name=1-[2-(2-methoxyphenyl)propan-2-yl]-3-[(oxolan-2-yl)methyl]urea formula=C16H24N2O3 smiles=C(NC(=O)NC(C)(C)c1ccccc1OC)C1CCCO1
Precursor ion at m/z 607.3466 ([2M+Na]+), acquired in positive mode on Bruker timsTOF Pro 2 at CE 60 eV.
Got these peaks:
315.168[999] "C16H24N2NaO3+" / 167.079[112] "C6H12N2NaO2+" / 149.097[76] "C10H13O+" / 158.061[65] "C10H8NO+" / 188.109[31] "C12H14NO+" / 171.081[22]
CCS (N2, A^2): 239.2
